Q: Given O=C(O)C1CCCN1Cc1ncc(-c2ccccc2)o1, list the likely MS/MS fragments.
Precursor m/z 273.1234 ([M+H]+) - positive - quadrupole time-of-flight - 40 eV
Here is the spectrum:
strong (>30%): 103.055
medium (5-30%): 77.040 100.077 105.034 128.071 158.061
